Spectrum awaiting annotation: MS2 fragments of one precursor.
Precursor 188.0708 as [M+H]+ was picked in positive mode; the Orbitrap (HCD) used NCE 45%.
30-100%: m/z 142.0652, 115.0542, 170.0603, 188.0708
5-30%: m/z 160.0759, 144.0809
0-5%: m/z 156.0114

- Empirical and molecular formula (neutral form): C11H9NO2
- SMILES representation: Cc1ccc2cccc(C(=O)O)c2n1
- Compound: 2-methylquinoline-8-carboxylic Acid
